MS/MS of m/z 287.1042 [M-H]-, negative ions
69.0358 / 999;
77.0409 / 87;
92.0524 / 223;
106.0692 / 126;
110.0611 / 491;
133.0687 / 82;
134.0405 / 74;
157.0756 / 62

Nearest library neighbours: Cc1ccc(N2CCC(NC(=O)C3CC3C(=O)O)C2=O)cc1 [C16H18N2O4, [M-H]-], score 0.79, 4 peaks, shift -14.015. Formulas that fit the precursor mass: C15H16N2O4 (+1.6 ppm), C18H15F3 (-3.8 ppm), C13H21O5P (-4.1 ppm), C9H21ClN2O6 (+9.2 ppm), C10H22F2N2OS2 (-9.3 ppm); 38 CHNOPSFCl formulas within 10 ppm. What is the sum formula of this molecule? C15H16N2O4. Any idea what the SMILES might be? Cc1noc(C)c1CC(=O)NCc1cccc(C(=O)O)c1. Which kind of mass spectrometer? Bruker timsTOF Pro 2. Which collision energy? 40 eV. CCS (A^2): 172.6.
